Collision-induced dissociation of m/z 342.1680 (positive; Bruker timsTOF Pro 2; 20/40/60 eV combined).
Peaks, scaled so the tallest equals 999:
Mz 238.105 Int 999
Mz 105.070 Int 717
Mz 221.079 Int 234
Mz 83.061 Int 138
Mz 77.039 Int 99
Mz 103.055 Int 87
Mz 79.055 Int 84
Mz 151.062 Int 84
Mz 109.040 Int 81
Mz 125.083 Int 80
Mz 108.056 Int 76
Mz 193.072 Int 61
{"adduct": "[M+H]+", "formula": "C16H19N7O2", "smiles": "Cc1nc(Cn2nnc(NC(=O)NC(C)c3ccccc3)c2C)no1"}
